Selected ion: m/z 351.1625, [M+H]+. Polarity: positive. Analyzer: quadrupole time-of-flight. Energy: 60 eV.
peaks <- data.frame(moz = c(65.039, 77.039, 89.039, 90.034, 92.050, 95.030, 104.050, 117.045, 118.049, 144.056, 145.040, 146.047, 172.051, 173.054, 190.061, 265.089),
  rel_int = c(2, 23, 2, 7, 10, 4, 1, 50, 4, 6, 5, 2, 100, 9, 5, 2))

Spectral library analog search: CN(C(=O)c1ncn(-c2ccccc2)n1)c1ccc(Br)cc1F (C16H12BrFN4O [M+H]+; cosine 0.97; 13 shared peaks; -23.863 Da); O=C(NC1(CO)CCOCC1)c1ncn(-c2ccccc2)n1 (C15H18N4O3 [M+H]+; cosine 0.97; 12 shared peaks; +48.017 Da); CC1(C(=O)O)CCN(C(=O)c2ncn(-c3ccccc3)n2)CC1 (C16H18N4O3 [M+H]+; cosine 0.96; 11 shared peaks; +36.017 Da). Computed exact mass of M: 350.1543. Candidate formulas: C20H19FN4O (+2.7 ppm), C23H18N4 (+5.9 ppm), C22H22O4 (+9.8 ppm); 61 CHNOPSFCl formulas within 10 ppm. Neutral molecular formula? C20H19FN4O. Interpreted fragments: 172.051 C9H6N3O+, 95.030 C6H4F+, 90.034 C6H4N+. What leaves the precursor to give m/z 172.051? C11H14FN. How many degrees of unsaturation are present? 13. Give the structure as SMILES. O=C(c1ncn(-c2ccccc2)n1)N(c1cccc(F)c1)C1CCCC1. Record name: N-cyclopentyl-N-(3-fluorophenyl)-1-phenyl-1H-1,2,4-triazole-3-carboxamide.
